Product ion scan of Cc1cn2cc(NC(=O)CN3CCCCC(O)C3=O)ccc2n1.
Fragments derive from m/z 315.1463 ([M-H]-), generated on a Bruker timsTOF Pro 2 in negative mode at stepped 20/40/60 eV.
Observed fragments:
m/z	Relative	ion
315.145	999	C16H19N4O3-
297.138	38	C16H17N4O2-
287.152	338	C15H19N4O2-
269.141	91	C15H17N4O-
255.122	33
203.094	60	C10H11N4O-
172.052	28	C9H6N3O-
146.073	636	C8H8N3-
Collision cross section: 191.1
